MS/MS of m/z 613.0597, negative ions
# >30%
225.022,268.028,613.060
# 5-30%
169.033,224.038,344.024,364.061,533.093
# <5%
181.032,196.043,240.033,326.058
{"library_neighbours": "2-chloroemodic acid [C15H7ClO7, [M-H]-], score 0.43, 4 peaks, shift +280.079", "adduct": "[M-H]-", "candidate_formulas": "C29H24Cl2N2O7S (-1.9 ppm), C32H10N10O3S (+1.9 ppm), C18H29Cl2N2O15P (-2.1 ppm), C18H25F2O19P (-4.2 ppm), C38H15ClF4O2 (-4.4 ppm); 584 CHNOPSFCl formulas within 5 ppm", "formula": "C29H24Cl2N2O7S", "smiles": "CS(=O)(=O)c1cccc(CC(NC(=O)c2c(Cl)cc3c(c2Cl)CCN(C(=O)c2ccc4ccoc4c2)C3)C(=O)O)c1", "name": "Lifitegrast", "instrument": "Orbitrap ID-X", "collision_energy": "NCE 20"}
